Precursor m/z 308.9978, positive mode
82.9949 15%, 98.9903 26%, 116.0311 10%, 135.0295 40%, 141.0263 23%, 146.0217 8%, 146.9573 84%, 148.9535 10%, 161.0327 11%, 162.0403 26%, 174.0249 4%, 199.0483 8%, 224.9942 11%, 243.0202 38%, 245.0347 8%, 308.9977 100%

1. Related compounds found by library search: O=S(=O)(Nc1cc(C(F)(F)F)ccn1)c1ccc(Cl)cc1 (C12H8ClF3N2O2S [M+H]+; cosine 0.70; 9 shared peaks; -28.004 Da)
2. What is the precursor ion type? [M+H]+
3. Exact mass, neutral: 307.9901
4. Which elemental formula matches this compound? C10H7F3N2O2S2
5. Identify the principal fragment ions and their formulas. 224.9942 C6H4F3N2O2S+; 162.0403 C6H5F3N2+; 161.0327 C6H4F3N2+; 146.9573 C4H3O2S2+; 146.0217 C6H3F3N+; 141.0263 C6H3F2N2+; 82.9949 C4H3S+
6. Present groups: sulfonamide, pyridine, thiophene, trifluoromethyl
7. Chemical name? N-[4-(trifluoromethyl)pyridin-2-yl]thiophene-2-sulfonamide
8. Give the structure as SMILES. O=S(=O)(Nc1cc(C(F)(F)F)ccn1)c1cccs1
9. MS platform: Bruker timsTOF Pro 2
10. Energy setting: 20/40/60 eV combined
11. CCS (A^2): 158.9
